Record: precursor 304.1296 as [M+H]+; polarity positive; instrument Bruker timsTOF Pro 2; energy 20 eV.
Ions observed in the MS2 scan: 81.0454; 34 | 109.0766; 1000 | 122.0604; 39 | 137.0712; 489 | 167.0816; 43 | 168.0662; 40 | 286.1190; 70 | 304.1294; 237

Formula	C15H17N3O4
Smiles	CCn1ccc(CC(=O)Nc2cccc(OCC(=O)O)c2)n1
Name	2-{3-[2-(1-ethyl-1H-pyrazol-3-yl)acetamido]phenoxy}acetic acid
